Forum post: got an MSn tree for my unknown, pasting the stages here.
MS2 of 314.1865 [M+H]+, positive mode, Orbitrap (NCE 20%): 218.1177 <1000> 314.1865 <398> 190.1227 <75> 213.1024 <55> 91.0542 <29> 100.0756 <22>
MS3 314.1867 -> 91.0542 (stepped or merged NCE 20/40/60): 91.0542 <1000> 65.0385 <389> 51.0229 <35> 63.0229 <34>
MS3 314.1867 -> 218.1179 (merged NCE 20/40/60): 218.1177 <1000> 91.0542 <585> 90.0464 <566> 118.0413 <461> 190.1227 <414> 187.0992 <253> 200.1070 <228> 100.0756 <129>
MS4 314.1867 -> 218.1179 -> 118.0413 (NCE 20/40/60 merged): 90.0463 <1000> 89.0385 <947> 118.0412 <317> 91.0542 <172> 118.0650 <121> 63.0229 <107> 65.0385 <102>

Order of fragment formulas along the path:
C18H24N3O2+ -(C11H17N3O2)-> C7H7+
C18H24N3O2+ -(C5H8N2)-> C13H16NO2+ -(C5H10NO)-> C8H6O+
formula	C18H23N3O2
smiles	Cc1cc(C)n(Cc2ccc(C(=O)N3CCC(CO)C3)cc2)n1
